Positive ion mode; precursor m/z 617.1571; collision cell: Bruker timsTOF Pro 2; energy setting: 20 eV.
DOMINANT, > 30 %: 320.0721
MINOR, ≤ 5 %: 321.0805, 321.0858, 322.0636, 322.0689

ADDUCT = [2M+Na]+
FORMULA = C14H16FNO3S
RDBE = 7
